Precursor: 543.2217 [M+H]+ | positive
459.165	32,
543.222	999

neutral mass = 542.2141
formula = C28H29F3N4O4
smiles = c1(-c2cnc(OC3CCOCC3)c(N3CCOCC3)c2)cc(NC(=O)c2cccc(C(F)(F)F)c2)cnc1C
instrument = Orbitrap ID-X
collision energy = NCE 20
